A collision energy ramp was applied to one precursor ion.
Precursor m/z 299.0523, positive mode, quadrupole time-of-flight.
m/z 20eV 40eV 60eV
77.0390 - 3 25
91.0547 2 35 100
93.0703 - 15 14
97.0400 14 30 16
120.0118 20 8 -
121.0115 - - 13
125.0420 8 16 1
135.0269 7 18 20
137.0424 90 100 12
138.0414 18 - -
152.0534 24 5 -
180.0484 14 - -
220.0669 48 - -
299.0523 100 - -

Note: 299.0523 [C12H15N2O3S2+] is the top peak at low CE, replaced by 91.0547 [C7H7+] once the energy is high.
Adduct	[M+H]+
Fragments	220.0669 C11H12N2OS+; 137.0424 C8H9S+; 135.0269 C8H7S+; 125.0420 C7H9S+; 121.0115 C7H5S+; 97.0400 C4H5N2O+; 93.0703 C7H9+; 91.0547 C7H7+
Formula	C12H14N2O3S2
Smiles	Cc1cccc(SCc2nc(CS(C)(=O)=O)no2)c1
